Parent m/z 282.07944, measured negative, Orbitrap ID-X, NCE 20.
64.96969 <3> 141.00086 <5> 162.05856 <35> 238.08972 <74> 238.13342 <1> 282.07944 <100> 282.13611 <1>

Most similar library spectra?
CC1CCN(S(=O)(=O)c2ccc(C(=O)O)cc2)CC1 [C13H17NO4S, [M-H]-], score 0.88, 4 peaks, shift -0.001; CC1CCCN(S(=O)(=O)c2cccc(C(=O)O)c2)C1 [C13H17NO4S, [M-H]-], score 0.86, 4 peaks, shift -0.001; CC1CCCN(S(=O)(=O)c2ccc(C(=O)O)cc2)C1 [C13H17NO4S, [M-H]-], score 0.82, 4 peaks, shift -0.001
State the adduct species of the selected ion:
[M-H]-
Which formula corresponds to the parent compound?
C13H17NO4S
Label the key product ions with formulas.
238.08972 C12H16NO2S-; 162.05856 C6H12NO2S-; 141.00086 C6H5O2S-; 64.96969 HO2S-
Which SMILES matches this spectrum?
O=C(O)c1cccc(S(=O)(=O)N2CCCCCC2)c1
